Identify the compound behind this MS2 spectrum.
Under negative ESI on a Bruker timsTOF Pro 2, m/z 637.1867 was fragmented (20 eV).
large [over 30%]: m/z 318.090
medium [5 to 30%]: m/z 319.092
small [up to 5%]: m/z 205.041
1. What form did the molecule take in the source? [2M-H]-
2. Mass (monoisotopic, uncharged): 319.0968
3. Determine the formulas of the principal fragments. 318.090 C15H13FN3O4-
4. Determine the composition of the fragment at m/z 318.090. C15H13FN3O4-
5. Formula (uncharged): C15H14FN3O4
6. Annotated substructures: carboxylic acid, amide, benzene ring, morpholine, pyrazole, aryl fluoride
7. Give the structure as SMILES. O=C(O)C1COCCN1C(=O)c1ccn(-c2ccc(F)cc2)n1
